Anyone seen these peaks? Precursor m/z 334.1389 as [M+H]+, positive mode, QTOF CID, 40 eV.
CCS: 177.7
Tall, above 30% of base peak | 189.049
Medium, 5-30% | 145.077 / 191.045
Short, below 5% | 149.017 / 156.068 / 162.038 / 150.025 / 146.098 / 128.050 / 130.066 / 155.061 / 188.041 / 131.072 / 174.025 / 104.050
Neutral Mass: 333.1311
Candidate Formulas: C10H20N7O4P (+0.6 ppm), C17H20FN3OS (+1.5 ppm), C15H25FNO2PS (-3.4 ppm), C9H24FN5O3S2 (+3.5 ppm); 52 CHNOPSFCl formulas within 10 ppm
Formula: C17H20FN3OS
Smiles: OCC12CN(Cc3csc(Nc4ccccc4)n3)CC(F)(C1)C2
